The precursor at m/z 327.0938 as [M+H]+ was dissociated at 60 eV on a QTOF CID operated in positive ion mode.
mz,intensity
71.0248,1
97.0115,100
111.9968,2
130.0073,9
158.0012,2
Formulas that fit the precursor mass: C13H18N4O2S2 (-1.8 ppm), C11H15N6O4P (-8.3 ppm), C7H18Cl2F2N6O2 (+8.9 ppm); 83 CHNOPSFCl formulas within 10 ppm. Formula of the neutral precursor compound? C13H18N4O2S2. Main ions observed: 130.0073 C3H4N3OS+; 97.0115 C5H5S+. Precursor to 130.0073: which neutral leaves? C10H15NOS. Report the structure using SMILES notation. CCCn1c(O)nnc1SCC(=O)N(C)Cc1cccs1.
